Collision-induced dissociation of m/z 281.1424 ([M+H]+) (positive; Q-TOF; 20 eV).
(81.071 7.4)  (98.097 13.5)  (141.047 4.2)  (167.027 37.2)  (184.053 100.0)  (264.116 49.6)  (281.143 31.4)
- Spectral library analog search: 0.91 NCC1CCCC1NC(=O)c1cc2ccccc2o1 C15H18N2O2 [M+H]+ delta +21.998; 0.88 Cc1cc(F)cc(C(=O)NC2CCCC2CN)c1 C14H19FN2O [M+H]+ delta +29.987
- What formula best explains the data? C15H21ClN2O
- In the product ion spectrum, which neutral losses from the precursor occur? H3N (ammonia) to 264.116
- Tentative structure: Cc1cc(Cl)c(C(=O)NC2CCC(CN)C2)cc1C
